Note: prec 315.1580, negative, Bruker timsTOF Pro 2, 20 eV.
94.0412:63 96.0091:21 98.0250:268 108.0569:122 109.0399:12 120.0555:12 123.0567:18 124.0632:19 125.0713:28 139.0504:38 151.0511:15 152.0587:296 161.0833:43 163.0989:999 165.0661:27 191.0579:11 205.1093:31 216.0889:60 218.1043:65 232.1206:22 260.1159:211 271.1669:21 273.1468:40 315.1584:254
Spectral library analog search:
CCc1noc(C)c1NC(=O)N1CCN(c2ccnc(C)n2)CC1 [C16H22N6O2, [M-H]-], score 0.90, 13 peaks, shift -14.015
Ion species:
[M-H]-
How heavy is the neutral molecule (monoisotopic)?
316.1648
Possible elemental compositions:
C15H20N6O2 (+1.6 ppm), C13H25N4O3P (-3.6 ppm), C12H26F2N2O3S (+6.5 ppm); 32 CHNOPSFCl formulas within 10 ppm
Assigned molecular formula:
C15H20N6O2
Which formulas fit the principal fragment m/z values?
163.0989 C8H11N4-, 108.0569 C5H6N3-, 94.0412 C4H4N3-
Key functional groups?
urea; piperazine; pyrimidine
Any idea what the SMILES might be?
n1oc(C)c(NC(=O)N2CCN(c3ncccn3)CC2)c1CC
